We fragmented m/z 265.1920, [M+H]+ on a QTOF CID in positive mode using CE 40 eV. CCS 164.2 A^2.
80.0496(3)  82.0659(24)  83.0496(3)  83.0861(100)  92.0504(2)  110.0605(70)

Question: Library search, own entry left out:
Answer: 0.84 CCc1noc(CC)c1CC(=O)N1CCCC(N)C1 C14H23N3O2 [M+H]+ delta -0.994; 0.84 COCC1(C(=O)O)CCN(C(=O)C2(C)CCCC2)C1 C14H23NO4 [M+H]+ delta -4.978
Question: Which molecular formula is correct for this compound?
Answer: C15H24N2O2
Question: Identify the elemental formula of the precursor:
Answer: C15H25N2O2+
Question: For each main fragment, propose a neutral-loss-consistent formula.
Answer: 110.0605 C6H8NO+, 83.0861 C6H11+, 82.0659 C5H8N+
Question: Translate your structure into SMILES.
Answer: CN(C)C(CNC(=O)C1CCCCC1)c1ccco1
